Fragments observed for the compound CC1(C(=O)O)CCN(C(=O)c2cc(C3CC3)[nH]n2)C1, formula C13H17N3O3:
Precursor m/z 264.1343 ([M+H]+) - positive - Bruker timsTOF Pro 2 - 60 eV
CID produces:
strong (>30%): 77.0392 [C6H5+] 135.0560 [C7H7N2O+]
medium (5-30%): 80.0499 [C5H6N+] 84.0812 [C5H10N+]
weak (<5%): 79.0183 [C5H3O+]
Collision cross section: 160.9
